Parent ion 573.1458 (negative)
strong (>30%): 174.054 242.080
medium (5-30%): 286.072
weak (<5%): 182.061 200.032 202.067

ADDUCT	[2M-H]-
FORMULA	C13H12F3NO3
RDBE	7
SMILES	Cc1ccc(NC(=O)C2CC2C(=O)O)cc1C(F)(F)F
INSTRUMENT	Bruker timsTOF Pro 2
COLLISION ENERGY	60 eV
CCS	226.9
